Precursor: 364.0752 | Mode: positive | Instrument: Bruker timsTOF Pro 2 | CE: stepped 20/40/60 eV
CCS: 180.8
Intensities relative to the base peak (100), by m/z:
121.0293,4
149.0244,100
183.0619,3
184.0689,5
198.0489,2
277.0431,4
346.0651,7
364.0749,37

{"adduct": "[M+H]+", "neutral_mass": "363.0674", "fragments": "346.0651 C18H14ClFNO3+", "formula": "C18H15ClFNO4", "rdbe": "11", "smiles": "O=C(c1cccc2c1OCO2)N1CCOC(c2ccc(F)c(Cl)c2)C1"}
